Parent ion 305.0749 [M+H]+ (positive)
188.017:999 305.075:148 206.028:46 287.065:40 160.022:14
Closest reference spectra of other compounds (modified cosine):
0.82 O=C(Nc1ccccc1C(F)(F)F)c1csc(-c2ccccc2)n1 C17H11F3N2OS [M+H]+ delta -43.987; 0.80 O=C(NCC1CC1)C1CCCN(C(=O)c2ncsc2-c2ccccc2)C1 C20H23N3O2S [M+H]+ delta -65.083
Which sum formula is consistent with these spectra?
C18H12N2OS
Top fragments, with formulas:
287.065 C18H11N2S+, 188.017 C10H6NOS+
Q: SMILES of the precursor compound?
C#Cc1cccc(NC(=O)c2csc(-c3ccccc3)n2)c1
Instrument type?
Bruker timsTOF Pro 2
Collision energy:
20 eV
CCS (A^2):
173.8
